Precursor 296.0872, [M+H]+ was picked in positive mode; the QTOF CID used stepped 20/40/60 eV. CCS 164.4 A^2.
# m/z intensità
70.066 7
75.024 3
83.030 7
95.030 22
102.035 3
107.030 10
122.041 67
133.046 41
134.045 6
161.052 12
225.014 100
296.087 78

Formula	C13H14FN3O2S
Groups	sulfonamide, benzene ring, pyrrolidine, pyrazole, aryl fluoride
Smiles	O=S(=O)(c1cnn(-c2ccccc2F)c1)N1CCCC1
Name	1-(2-fluorophenyl)-4-(pyrrolidine-1-sulfonyl)-1H-pyrazole
